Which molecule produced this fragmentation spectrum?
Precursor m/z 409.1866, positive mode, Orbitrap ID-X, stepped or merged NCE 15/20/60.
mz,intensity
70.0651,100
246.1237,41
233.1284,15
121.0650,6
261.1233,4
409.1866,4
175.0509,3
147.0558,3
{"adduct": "[M+H]+", "neutral_mass": "408.1798", "precursor_ion": "C22H25N4O4+", "fragments": "246.1237 C13H16N3O2+; 233.1284 C13H17N2O2+; 121.0650 C8H9O+; 70.0651 C4H8N+", "diagnostic_ions": "70.0651 = pyrrolinium (proline/pyrrolidine immonium)", "formula": "C22H24N4O4", "rdbe": "13", "groups": "methoxy, urea, benzene ring, pyrrolidine", "name": "2-[3-(4-METHOXYPHENYL)-1,2,4-OXADIAZOL-5-YL]-N-[(3-METHOXYPHENYL)METHYL]PYRROLIDINE-1-CARBOXAMIDE", "smiles": "COc1ccc(-c2noc(C3CCCN3C(=O)NCc3cccc(OC)c3)n2)cc1"}
